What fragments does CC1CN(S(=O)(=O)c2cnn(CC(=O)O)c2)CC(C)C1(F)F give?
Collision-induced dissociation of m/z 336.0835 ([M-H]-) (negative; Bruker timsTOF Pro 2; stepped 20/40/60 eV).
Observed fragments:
S > 30 % at m/z 192.0505 212.0571 245.0768 292.0936.
M 5–30 % at m/z 63.9633 64.9711 79.0307 108.0822 117.9966 142.9922 265.0826 336.0848.
CCS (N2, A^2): 169.2
